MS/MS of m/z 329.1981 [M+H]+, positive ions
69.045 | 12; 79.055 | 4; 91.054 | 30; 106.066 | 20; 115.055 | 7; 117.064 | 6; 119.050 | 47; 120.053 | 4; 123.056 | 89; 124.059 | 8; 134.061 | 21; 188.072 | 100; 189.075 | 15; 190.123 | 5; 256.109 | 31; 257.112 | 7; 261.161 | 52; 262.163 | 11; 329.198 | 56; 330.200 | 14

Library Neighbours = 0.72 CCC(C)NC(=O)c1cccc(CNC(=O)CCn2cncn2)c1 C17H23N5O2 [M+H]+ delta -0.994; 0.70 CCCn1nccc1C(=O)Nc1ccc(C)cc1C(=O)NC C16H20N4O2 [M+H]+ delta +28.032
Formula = C18H24N4O2
Groups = amide; benzene ring; pyrazole
Smiles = CCC(C)NC(=O)c1cccc(CNC(=O)CCn2cccn2)c1
Instrument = Bruker timsTOF Pro 2
Collision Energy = stepped 20/40/60 eV
Ccs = 179.0
